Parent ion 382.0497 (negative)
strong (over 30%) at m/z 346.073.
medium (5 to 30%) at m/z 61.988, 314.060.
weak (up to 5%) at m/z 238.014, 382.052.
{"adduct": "[M+Cl]-", "formula": "C15H16F3NO3S", "neutral_losses": "ClH (hydrogen chloride) to 346.073", "smiles": "CC(Cc1ccco1)NS(=O)(=O)Cc1ccc(C(F)(F)F)cc1", "instrument": "Orbitrap ID-X", "collision_energy": "NCE 15%"}
